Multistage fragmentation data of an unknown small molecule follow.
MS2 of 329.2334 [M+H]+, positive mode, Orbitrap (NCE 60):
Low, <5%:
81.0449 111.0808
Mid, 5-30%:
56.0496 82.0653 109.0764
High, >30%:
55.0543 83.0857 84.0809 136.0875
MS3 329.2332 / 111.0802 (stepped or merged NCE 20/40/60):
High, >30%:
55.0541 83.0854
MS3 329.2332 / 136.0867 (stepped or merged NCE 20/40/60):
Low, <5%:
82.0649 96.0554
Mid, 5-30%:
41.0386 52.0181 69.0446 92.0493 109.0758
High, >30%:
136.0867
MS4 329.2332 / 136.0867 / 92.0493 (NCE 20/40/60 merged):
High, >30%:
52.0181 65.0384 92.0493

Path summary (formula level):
C19H29N4O+, minus C12H18N4 gives C7H11O+
C19H29N4O+, minus C12H19NO gives C7H10N3+, minus CH4N2 gives C6H6N+
formula	C19H28N4O
smiles	C1CN(C(=O)C2CCCCC2)CCC1N(c1ccncn1)C1CC1
